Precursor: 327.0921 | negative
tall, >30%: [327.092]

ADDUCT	[M-H]-
NEUTRAL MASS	328.0994
FORMULA	C16H16N4O2S
INSTRUMENT	Orbitrap ID-X
COLLISION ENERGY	NCE 20%
